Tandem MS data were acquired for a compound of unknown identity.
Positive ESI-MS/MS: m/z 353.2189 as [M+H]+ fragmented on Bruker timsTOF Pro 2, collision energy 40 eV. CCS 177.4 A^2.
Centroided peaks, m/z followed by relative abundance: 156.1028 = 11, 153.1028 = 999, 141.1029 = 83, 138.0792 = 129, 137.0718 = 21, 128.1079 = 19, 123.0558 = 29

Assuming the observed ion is [M+H]+, M is 353.2189 - 1.0073 = 352.2116 Da.
Note: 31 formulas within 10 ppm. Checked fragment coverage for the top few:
C10H28N10O2S -0.3 ppm, 96%
C17H28N4O4 +1.6 ppm, 100%
C15H25FN8O -5.4 ppm, 99%
C13H24N10O2 +9.2 ppm, 100%
C22H28N2O2 -9.8 ppm, 100%
The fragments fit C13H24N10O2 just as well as C17H28N4O4, but the true formula is C17H28N4O4 (+1.6 ppm, RDBE 6).
Subformula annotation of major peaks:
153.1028 C8H13N2O+, loss of C9H16N2O3
141.1029 C7H13N2O+, loss of C10H16N2O3
138.0792 C7H10N2O+, loss of C10H19N2O3
Substructure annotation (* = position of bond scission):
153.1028 *Cc1c(CC)nn(C)c1OC
141.1029 *c1c(CC)nn(C)c1OC
138.0792 *c1c(CC)nn(C)c1OC
With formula C17H28N4O4, the structure that explains the spectrum is CCc1nn(C)c(OC)c1CNC(=O)CN1CCCCC(OC)C1=O.
